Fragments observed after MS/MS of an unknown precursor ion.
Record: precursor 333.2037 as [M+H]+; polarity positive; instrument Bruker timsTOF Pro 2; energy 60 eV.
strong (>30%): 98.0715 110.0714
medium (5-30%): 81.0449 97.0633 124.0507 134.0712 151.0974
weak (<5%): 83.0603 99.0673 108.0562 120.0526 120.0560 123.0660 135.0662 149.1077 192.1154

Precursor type [M+H]+; M(neutral) = 333.2037 - 1.0073 = 332.1964 Da.
formula_candidates=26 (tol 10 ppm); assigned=C16H24N6O2; error=+1.1 ppm; rdbe=8
Top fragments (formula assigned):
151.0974 C7H11N4+, loss of C9H14N2O2
134.0712 C7H8N3+, loss of C9H17N3O2
124.0507 C5H6N3O+, loss of C11H19N3O
123.0660 C5H7N4+, loss of C11H18N2O2
110.0714 C5H8N3+, loss of C11H17N3O2
98.0715 C4H8N3+, loss of C12H17N3O2
97.0633 C6H9O+, loss of C10H16N6O
83.0603 C4H7N2+, loss of C12H18N4O2
81.0449 C4H5N2+, loss of C12H20N4O2
Assign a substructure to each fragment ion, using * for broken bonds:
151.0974 *Nc1cc(C)nn1CCC#N
134.0712 *c1cc(C)nn1CCC#N
124.0507 *C(=O)Nc1cc(C)nn1*
110.0714 *Cn1nc(C)cc1N*
Matched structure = N-[1-(2-cyanoethyl)-3-methyl-1H-pyrazol-5-yl]-2-[(cyclohexylcarbamoyl)amino]acetamide, C16H24N6O2, Cc1cc(NC(=O)CNC(=O)NC2CCCCC2)n(CCC#N)n1
